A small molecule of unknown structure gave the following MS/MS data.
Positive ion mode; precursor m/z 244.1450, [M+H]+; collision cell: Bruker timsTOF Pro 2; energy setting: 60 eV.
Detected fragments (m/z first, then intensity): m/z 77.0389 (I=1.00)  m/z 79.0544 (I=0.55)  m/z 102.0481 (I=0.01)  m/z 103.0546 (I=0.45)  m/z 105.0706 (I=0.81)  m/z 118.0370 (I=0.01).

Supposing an [M+H]+ ion, M works out to 244.1450 - 1.0073 = 243.1377 Da.
8 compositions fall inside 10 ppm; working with C14H17N3O (+2.3 ppm; RDBE 8).
Major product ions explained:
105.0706 C8H9+, loss of C6H9N3O
103.0546 C8H7+, loss of C6H11N3O
79.0544 C6H7+, loss of C8H11N3O
77.0389 C6H5+, loss of C8H13N3O; phenyl
Everything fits c1cc(C)ccc1CNC(=O)c1n[nH]c(C)c1C, a C14H17N3O molecule.
